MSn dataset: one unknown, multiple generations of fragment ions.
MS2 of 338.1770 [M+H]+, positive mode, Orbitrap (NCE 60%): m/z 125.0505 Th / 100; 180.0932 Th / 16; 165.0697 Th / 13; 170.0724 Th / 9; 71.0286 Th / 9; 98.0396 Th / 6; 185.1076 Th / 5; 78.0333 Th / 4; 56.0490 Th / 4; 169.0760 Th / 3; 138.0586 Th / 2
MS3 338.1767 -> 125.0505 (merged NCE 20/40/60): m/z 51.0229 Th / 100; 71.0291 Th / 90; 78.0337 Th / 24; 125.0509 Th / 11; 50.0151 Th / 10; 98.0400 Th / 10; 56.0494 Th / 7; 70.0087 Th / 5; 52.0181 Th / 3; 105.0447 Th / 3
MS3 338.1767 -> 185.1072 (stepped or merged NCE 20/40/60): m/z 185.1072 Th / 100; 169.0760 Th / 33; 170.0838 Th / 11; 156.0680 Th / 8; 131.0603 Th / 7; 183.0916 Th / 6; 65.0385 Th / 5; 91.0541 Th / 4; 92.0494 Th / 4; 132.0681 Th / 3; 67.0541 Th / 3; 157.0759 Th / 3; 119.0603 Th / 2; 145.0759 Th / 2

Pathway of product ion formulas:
C19H21FN5+ -(C13H15N3)-> C6H6FN2+
C19H21FN5+ -(C7H8FN3)-> C12H13N2+
{"formula": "C19H20FN5", "smiles": "CCc1ncnc(N2CC(n3c(C4CC4)nc4ccccc43)C2)c1F"}
